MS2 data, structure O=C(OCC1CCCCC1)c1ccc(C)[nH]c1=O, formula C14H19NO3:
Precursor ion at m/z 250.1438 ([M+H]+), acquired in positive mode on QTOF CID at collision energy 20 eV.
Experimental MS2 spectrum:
peak_mz 136.0401, ab 999, ann C7H6NO2+
peak_mz 154.0510, ab 321, ann C7H8NO3+
peak_mz 97.1020, ab 56, ann C7H13+
Ion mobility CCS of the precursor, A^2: 161.7
